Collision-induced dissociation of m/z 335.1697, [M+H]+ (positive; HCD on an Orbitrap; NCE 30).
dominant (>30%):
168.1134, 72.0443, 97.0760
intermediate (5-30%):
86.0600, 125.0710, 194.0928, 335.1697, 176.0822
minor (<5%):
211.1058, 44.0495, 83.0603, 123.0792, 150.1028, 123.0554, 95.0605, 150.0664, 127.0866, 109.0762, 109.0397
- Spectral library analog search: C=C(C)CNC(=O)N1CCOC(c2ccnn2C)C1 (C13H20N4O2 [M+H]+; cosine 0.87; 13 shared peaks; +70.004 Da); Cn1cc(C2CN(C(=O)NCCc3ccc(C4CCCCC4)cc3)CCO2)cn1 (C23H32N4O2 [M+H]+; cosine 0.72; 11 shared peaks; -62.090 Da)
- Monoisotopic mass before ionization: 334.1617
- So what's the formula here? C14H21F3N4O2
- Formula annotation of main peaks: 211.1058 C8H14F3N2O+; 194.0928 C9H12N3O2+; 176.0822 C9H10N3O+; 168.1134 C8H14N3O+; 125.0710 C6H9N2O+; 97.0760 C5H9N2+; 86.0600 C4H8NO+; 72.0443 C3H6NO+
- Best-matching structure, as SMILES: n1(C)nccc1C1CN(C(=O)NC(C(C)C)C(F)(F)F)CCO1
